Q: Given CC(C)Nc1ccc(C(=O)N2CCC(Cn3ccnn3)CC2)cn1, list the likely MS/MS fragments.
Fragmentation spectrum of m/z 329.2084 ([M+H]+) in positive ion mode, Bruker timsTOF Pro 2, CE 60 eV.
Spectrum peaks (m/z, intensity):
m/e: 163.0873, 150.1036, 136.1001, 133.0767, 121.0769, 121.0402, 108.0690, 107.0609, 93.0455, 66.0345
abundance: 11, 8, 4, 2, 11, 100, 4, 5, 43, 3
Ion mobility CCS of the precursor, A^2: 179.4
